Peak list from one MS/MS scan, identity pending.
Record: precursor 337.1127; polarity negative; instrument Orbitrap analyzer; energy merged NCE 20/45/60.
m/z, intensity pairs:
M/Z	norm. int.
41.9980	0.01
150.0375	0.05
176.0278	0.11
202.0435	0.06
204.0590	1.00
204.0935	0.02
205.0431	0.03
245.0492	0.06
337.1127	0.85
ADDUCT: [M-H]-
NEUTRAL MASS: 338.1201
FRAGMENTS: 245.0492 C11H9N4OS-, 204.0590 C10H10N3S-, 176.0278 C8H6N3S-
FORMULA: C18H18N4OS
RDBE: 12
GROUPS: amide; aniline nitrogen; benzene ring; thiophene; pyrimidine
SMILES: Cc1ccccc1C(=O)NNc1ncnc2sc3c(c12)CCCC3
